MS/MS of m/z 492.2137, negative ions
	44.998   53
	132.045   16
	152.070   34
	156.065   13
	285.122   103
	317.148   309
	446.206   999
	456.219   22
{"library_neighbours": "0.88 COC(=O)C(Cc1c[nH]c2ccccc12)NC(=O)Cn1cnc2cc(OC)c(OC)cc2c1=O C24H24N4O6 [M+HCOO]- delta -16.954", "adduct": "[M+HCOO]-", "formula": "C26H29N3O4", "fragments": "446.206 C26H28N3O4-, 44.998 CHO2-", "class": "Organic acids and derivatives > Carboxylic acids and derivatives", "smiles": "COC(=O)C(Cc1c[nH]c2ccccc12)NC(=O)C(CC(C)C)N1Cc2ccccc2C1=O", "name": "EiM08-03966", "instrument": "Orbitrap ID-X", "collision_energy": "NCE 15"}
